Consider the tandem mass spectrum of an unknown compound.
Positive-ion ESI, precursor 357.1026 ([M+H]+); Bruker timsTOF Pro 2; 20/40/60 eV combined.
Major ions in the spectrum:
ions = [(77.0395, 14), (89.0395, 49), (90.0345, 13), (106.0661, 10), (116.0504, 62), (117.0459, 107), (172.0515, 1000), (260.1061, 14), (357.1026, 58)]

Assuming [M+H]+, what neutral mass results? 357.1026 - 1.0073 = 356.0953 Da.
Searched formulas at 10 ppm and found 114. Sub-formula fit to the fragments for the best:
C17H14ClFN6 +0.2 ppm, 100%
C10H16N10OS2 +0.9 ppm, 100%
C12H11F3N8O2 -1.1 ppm, 100%
C17H16N4O3S +2.8 ppm, 100%
Fragment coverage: C17H16N4O3S equals C17H14ClFN6. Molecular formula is C17H16N4O3S (+2.8 ppm, RDBE 12).
Peak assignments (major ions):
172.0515 C9H6N3O+, loss of C8H11NO2S
116.0504 C8H6N+, loss of C9H11N3O3S
89.0395 C7H5+, loss of C10H12N4O3S
Substructures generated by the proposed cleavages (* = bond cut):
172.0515 *C(=O)c1cnn(-c2ccccc2)n1
89.0395 *c1ccc(C)c(*)c1
Result: N-(5-methanesulfonyl-2-methylphenyl)-2-phenyl-2H-1,2,3-triazole-4-carboxamide | C17H16N4O3S | Cc1ccc(S(C)(=O)=O)cc1NC(=O)c1cnn(-c2ccccc2)n1
